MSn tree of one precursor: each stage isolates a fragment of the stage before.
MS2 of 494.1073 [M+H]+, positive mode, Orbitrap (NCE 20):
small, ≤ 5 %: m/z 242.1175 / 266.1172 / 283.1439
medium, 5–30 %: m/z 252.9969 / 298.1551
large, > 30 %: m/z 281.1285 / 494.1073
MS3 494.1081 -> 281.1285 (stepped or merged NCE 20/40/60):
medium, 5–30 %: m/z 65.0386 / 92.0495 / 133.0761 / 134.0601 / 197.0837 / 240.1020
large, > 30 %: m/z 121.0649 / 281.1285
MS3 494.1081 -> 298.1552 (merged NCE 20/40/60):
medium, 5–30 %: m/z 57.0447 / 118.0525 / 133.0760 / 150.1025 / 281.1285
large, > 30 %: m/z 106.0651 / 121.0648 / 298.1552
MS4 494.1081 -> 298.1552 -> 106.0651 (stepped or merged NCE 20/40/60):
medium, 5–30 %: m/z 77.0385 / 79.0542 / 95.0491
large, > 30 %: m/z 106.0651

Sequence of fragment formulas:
C25H25BrN3O3+ -(C8H8BrNO)-> C17H17N2O2+
C25H25BrN3O3+ -(C8H5BrO)-> C17H20N3O2+ -(C10H12N2O2)-> C7H8N+
So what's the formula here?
C25H24BrN3O3
Which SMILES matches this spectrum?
COc1ccc(CC(=O)Nc2ccc(C(C)=NNC(=O)Cc3ccc(Br)cc3)cc2)cc1
Exam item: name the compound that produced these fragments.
N-(4-{N-[(4-bromophenyl)acetyl]ethanehydrazonoyl}phenyl)-2-(4-methoxyphenyl)acetamide
